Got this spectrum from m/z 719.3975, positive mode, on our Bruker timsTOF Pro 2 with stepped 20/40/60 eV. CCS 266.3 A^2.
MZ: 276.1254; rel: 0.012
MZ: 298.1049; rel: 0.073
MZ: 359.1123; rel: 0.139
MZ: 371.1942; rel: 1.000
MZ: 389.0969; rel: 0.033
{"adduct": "[2M+Na]+", "formula": "C19H28N2O4", "fragments": "371.1942 C19H28N2NaO4+, 298.1049 C15H17NNaO4+", "smiles": "CCC(C)NC(=O)c1ccccc1NC(=O)C(C)OCC1CCCO1"}
